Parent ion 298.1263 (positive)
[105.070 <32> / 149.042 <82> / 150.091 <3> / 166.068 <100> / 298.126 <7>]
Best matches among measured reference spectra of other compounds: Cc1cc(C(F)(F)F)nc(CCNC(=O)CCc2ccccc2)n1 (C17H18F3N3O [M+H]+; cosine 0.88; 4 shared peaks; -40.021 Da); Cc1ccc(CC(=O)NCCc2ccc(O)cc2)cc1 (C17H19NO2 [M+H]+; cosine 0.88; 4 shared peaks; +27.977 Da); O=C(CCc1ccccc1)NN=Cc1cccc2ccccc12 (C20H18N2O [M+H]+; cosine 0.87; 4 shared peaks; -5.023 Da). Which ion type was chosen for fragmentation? [M+H-H2O]+. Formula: C18H21NO2S. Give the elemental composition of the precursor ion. C18H20NOS+. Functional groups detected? amide, alcohol, benzene ring, thiophene. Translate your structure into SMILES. c1cc(C)cc(CC(=O)NCC2(O)CCCc3sccc32)c1. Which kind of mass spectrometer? Orbitrap ID-X. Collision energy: 30% (normalized).
